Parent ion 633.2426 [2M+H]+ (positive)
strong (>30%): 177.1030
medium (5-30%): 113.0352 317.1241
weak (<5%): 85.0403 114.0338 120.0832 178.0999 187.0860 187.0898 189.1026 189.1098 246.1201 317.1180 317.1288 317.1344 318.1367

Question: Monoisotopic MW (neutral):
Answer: 316.1172
Question: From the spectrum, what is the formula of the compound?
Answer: C15H16N4O4
Question: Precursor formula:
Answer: C30H33N8O8+
Question: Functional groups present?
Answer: amide, lactam, imide, urea, benzene ring
Question: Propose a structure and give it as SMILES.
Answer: CN1CCc2ccc(NC(=O)CN3CC(=O)NC3=O)cc2C1=O
Question: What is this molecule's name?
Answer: 2-(2,4-dioxoimidazolidin-1-yl)-N-(2-methyl-1-oxo-1,2,3,4-tetrahydroisoquinolin-7-yl)acetamide
Question: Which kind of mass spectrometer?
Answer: Bruker timsTOF Pro 2
Question: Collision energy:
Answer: 60 eV
Question: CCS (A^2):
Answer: 227.6
